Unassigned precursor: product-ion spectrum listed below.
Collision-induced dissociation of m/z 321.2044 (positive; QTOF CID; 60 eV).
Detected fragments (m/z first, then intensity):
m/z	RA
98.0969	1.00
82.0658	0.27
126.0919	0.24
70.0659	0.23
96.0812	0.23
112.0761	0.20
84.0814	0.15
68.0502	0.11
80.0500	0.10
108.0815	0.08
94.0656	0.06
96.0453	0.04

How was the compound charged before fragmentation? [M+H]+. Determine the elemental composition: C15H24N6O2. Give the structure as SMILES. C1(NC(=O)Cc2cnnn2C)CN(C2CCCN(CC)C2=O)C1.
